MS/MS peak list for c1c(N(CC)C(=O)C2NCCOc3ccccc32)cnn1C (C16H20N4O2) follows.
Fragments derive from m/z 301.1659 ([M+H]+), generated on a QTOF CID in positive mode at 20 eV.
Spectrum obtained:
strong (>30%): 148.0767 [C9H10NO+]
medium (5-30%): 154.0984 [C7H12N3O+] 258.1236 [C14H16N3O2+] 273.1714 [C15H21N4O+] 301.1665 [C16H21N4O2+]
weak (<5%): 164.0830 [C8H10N3O+] 230.1285 [C13H16N3O+]
CCS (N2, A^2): 165.3
